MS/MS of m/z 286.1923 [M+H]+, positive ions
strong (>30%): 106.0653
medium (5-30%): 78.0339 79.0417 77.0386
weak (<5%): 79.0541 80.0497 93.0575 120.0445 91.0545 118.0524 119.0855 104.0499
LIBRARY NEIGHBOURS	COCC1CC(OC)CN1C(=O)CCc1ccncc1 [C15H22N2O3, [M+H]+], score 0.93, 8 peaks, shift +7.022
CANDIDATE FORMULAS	C17H23N3O (+3.2 ppm), C7H24FN9S (-3.2 ppm), C7H21F2N9O (+4.6 ppm), C10H20FN9 (+8.6 ppm), C14H27N3OS (-8.6 ppm); 11 CHNOPSFCl formulas within 10 ppm
FORMULA	C17H23N3O
FRAGMENTS	106.0653 C7H8N+; 79.0417 C5H5N+; 78.0339 C5H4N+
NAME	3-{1-[3-(3,5-dimethylcyclohexyl)-1,2,4-oxadiazol-5-yl]ethyl}pyridine
SMILES	CC1CC(C)CC(c2noc(C(C)c3cccnc3)n2)C1
INSTRUMENT	Bruker timsTOF Pro 2
COLLISION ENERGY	60 eV
CCS	181.8
